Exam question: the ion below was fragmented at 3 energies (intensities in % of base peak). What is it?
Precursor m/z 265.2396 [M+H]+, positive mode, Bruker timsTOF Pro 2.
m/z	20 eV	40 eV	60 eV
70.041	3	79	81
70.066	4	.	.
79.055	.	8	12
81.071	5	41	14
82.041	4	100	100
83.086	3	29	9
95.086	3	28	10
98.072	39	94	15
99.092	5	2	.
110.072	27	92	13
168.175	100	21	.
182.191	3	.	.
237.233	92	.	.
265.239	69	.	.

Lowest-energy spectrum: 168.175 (C11H22N+) on top. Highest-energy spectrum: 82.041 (C3H4N3+) on top.
{"fragments": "168.175 C11H22N+, 110.072 C5H8N3+, 98.072 C4H8N3+, 95.086 C7H11+, 83.086 C6H11+, 82.041 C3H4N3+, 81.071 C6H9+, 79.055 C6H7+", "formula": "C15H28N4", "smiles": "CCn1nncc1CNCC1CCC(C(C)C)CC1"}
